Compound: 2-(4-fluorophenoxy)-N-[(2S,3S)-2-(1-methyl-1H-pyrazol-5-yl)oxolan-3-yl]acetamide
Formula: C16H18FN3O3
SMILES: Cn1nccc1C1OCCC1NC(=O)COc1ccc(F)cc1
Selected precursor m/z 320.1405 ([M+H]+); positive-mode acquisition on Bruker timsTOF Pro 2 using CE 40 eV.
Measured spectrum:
strong, > 30 % | 151.088,125.041,139.075,95.030,97.046
medium, 5–30 % | 95.061,138.068,150.104,133.077,123.056,191.106,162.104
CCS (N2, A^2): 177.8
